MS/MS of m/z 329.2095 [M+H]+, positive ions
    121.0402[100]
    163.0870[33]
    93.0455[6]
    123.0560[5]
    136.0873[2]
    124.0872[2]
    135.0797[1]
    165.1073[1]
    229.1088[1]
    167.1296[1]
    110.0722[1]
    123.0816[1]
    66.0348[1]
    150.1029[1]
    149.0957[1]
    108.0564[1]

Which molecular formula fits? C17H24N6O
Which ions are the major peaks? 163.0870 C9H11N2O+; 123.0560 C6H7N2O+; 121.0402 C6H5N2O+; 93.0455 C5H5N2+
Substructures: amide, pyridine, piperazine, pyrazole
What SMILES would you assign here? Cn1cc(N2CCN(C(=O)c3ccc(NC(C)C)nc3)CC2)cn1
Instrument: Bruker timsTOF Pro 2
CE: 40 eV
CCS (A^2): 193.4
